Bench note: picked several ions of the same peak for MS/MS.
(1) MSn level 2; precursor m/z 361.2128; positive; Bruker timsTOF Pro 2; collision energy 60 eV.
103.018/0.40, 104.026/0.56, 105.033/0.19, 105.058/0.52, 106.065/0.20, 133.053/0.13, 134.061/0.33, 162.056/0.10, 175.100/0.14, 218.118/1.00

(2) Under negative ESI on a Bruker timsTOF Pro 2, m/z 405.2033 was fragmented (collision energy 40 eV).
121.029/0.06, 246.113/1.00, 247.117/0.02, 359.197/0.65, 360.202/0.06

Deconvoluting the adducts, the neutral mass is 360.2055 from 361.2128 as [M+H]+; 360.2051 from 405.2033 as [M+HCOO]-.
What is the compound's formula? C20H28N2O4
Write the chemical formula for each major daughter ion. from the [M+HCOO]- precursor, 359.197 C20H27N2O4-; 246.113 C14H16NO3-; 121.029 C7H5O2-
Annotated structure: c1cc(C(=O)N2CCOCC23CCOC3)ccc1C(=O)NCC(C)(C)C
